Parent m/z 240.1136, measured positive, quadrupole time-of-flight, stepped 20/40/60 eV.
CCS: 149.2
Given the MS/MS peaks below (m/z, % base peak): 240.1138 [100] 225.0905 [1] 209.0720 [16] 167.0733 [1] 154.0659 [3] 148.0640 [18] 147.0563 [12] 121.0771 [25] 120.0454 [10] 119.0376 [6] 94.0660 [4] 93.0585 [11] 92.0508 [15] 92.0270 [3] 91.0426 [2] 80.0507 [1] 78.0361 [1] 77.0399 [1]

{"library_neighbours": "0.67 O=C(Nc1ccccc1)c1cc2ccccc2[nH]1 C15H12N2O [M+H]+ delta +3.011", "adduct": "[M+H]+", "neutral_mass": "239.1059", "formula": "C14H13N3O", "precursor_ion": "C14H14N3O+", "groups": "benzene ring, pyridine", "smiles": "c1cccc2oc(N(C)Cc3ccccn3)nc12"}
